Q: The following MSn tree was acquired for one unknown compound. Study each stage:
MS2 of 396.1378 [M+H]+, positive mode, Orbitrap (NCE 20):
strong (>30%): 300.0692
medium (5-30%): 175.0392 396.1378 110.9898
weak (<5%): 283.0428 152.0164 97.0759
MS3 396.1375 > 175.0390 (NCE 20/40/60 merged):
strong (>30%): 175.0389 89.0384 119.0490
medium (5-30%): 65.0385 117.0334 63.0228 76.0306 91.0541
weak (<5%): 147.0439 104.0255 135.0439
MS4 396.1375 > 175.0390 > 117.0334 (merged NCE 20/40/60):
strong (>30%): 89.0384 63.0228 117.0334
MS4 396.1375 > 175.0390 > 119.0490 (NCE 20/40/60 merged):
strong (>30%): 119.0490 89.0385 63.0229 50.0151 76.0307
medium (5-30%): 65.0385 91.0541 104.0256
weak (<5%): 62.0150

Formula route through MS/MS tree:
C21H22N3O3S+ -(C11H15N3S)-> C10H7O3+ -(C2H2O2)-> C8H5O+
C21H22N3O3S+ -(C11H15N3S)-> C10H7O3+ -(C2O2)-> C8H7O+
1. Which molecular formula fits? C21H21N3O3S
2. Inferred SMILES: COc1cccc2cc(C(=O)NCC(c3ccsc3)n3nc(C)cc3C)oc12
